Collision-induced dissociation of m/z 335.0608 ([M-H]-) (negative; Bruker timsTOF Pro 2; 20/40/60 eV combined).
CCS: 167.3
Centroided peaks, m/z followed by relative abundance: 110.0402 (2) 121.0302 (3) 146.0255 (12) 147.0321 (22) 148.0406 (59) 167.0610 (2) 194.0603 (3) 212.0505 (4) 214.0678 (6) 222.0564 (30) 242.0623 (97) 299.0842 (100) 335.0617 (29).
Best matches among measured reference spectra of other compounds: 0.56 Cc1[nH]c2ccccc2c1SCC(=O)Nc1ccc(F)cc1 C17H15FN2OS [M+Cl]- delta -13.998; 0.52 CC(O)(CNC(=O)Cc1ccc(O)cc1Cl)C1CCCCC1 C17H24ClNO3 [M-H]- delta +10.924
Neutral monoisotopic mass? 336.0677
Chemical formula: C16H14ClFN2O3
What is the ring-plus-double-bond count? 10
Any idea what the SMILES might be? CNC(=O)c1cc(NC(=O)Cc2ccc(O)cc2Cl)ccc1F
